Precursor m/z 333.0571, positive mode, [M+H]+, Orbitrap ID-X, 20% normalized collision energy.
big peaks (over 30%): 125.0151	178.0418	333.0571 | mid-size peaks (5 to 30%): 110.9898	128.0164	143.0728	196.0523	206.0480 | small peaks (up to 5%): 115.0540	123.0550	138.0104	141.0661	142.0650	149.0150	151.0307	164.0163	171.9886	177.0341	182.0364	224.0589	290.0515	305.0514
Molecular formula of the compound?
C15H13ClN4OS
Double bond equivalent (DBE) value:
11
Groups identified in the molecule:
amide; benzene ring; thiophene; aryl chloride
Write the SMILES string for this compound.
O=C(NCc1cn(Cc2ccccc2Cl)nn1)c1cccs1
